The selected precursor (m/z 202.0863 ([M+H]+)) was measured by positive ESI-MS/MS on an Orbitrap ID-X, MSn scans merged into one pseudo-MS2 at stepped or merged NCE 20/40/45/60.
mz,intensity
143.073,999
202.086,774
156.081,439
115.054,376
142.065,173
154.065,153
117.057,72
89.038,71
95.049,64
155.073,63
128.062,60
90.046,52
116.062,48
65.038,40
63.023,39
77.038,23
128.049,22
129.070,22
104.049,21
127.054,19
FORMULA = C12H11NO2
SMILES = O=C(O)CCc1ccnc2ccccc12
NAME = 4-quinolinepropanoic acid
